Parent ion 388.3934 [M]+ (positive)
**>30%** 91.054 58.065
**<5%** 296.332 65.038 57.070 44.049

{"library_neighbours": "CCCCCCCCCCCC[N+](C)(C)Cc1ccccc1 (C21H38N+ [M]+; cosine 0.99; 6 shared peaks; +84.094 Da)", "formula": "C27H50N+", "class": "Phenylmethylamines", "groups": "quaternary ammonium; benzene ring; long alkyl chain", "smiles": "C(c1ccccc1)[N+](C)(C)CCCCCCCCCCCCCCCCCC", "name": "N-Benzyldimethylstearyl ammonium", "instrument": "Orbitrap ID-X", "collision_energy": "NCE 60%"}
